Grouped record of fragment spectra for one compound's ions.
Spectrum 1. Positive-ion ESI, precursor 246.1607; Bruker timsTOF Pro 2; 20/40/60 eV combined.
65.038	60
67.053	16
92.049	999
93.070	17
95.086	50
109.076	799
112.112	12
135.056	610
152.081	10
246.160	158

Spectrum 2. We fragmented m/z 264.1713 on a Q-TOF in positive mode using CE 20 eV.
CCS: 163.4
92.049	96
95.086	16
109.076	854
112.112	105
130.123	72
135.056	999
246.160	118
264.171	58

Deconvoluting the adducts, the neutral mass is 263.1640 from 246.1607 as [M+H-H2O]+; 263.1640 from 264.1713 as [M+H]+.
Question: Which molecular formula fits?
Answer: C14H21N3O2
Question: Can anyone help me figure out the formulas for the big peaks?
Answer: from the [M+H]+ precursor, 246.160 C14H20N3O+, 135.056 C7H7N2O+, 112.112 C7H14N+, 109.076 C6H9N2+, 92.049 C6H6N+
Question: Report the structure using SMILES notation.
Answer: O=C(NCc1ccccn1)NCC1(O)CCCCC1
Question: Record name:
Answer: 3-[(1-hydroxycyclohexyl)methyl]-1-[(pyridin-2-yl)methyl]urea
